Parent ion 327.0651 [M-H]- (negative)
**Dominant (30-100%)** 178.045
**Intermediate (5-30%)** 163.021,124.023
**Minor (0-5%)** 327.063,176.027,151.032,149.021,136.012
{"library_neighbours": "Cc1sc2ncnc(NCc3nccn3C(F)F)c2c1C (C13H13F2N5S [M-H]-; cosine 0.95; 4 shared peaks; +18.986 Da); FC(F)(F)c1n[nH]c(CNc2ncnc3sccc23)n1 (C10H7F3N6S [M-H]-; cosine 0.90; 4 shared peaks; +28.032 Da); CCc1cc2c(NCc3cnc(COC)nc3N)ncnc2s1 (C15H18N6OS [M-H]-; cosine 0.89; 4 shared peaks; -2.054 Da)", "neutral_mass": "328.0718", "formula": "C12H11F3N6S", "smiles": "Cc1sc2ncnc(NCc3nc(C(F)(F)F)n[nH]3)c2c1C", "instrument": "Bruker timsTOF Pro 2", "collision_energy": "40 eV", "ccs": "245.7"}
